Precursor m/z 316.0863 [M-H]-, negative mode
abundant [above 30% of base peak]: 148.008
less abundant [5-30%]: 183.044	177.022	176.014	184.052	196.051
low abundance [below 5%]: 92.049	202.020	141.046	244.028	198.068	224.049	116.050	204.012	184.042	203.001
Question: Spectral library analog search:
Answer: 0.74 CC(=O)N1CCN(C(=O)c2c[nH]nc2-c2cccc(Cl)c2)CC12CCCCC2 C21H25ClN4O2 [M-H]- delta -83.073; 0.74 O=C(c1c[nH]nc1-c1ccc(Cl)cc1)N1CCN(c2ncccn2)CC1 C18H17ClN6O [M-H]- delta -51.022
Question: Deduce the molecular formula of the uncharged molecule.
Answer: C16H16ClN3O2
Question: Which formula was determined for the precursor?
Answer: C16H15ClN3O2-
Question: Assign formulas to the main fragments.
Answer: 202.020 C10H5ClN3-, 196.051 C11H6N3O-, 184.052 C10H6N3O-, 177.022 C9H6ClN2-, 92.049 C6H6N-
Question: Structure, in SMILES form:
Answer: O=C(c1c[nH]nc1-c1cccc(Cl)c1)N1CC(O)C2(CC2)C1
Question: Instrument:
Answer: Bruker timsTOF Pro 2
Question: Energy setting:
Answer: 60 eV
Question: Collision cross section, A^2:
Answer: 186.4
